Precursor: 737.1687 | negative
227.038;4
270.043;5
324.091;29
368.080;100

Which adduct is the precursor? [2M-H]-. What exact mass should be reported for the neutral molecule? 369.0880. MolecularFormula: C19H16ClN3O3. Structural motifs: carboxylic acid, amide, benzene ring, pyrrolidine, imidazole, aryl chloride. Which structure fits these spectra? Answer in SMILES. O=C(O)C1CCN(C(=O)c2ccc3ncn(-c4ccc(Cl)cc4)c3c2)C1. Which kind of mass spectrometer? Bruker timsTOF Pro 2. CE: 20/40/60 eV combined. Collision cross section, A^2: 248.6.
